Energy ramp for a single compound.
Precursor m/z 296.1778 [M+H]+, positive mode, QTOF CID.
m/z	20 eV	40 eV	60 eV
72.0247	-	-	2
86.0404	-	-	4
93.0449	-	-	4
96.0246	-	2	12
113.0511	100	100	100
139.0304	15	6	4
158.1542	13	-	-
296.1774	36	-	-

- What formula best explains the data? C15H22FN3O2
- Inferred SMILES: CC(C)(C)C1OCCC1CNC(=O)Nc1ccncc1F
- Exam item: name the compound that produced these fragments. 3-{[(2S,3R)-2-tert-butyloxolan-3-yl]methyl}-1-(3-fluoropyridin-4-yl)urea
